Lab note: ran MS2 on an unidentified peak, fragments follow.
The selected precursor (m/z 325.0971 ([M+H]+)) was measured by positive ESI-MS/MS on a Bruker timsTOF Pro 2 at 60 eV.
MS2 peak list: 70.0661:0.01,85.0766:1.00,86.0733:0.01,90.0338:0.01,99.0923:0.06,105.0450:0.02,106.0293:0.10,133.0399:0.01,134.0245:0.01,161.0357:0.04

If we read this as [M+H]+, the neutral should be 325.0971 - 1.0073 = 324.0898 Da.
formula_candidates=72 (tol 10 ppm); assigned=C13H16N4O4S; error=+1.8 ppm; rdbe=8
Fragment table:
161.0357 C8H5N2O2+, loss of C5H12N2O2S
99.0923 C5H11N2+, loss of C8H6N2O4S
85.0766 C4H9N2+, loss of C9H8N2O4S
Suggested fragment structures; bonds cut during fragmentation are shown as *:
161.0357 *c1ccc2[nH]c(=O)[nH]c(=O)c2c1
99.0923 *N1CCNC(C)C1
85.0766 *C1CN(*)CCN1
In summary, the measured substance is O=c1[nH]c(=O)[nH]c2ccc(S(=O)(=O)N3CCNC(C)C3)cc12, of composition C13H16N4O4S.
